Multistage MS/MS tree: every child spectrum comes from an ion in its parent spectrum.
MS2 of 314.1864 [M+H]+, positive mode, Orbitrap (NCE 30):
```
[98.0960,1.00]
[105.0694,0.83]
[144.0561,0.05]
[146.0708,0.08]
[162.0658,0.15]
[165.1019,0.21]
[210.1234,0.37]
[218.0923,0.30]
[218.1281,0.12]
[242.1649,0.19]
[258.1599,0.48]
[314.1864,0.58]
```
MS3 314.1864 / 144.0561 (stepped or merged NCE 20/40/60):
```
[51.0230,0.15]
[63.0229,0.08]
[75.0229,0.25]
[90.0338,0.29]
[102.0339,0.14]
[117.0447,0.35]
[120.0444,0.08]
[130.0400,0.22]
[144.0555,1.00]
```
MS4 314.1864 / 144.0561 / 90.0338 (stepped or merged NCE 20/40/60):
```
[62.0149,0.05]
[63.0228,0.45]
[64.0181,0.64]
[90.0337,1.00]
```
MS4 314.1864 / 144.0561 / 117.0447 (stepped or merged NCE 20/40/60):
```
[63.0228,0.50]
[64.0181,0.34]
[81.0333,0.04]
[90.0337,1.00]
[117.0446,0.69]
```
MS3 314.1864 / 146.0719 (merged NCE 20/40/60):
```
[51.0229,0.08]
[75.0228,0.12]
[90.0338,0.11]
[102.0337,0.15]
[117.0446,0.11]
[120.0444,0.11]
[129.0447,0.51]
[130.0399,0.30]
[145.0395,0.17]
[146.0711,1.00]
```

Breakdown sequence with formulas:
C18H24N3O2+, minus C10H18O2 gives C8H6N3+, minus C2H2N2 gives C6H4N+
C18H24N3O2+, minus C10H18O2 gives C8H6N3+, minus CHN gives C7H5N2+
C18H24N3O2+, minus C10H16O2 gives C8H8N3+
{"formula": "C18H23N3O2", "smiles": "CCOC(=O)c1nc(NC2CCCCCC2)c2ccccc2n1"}
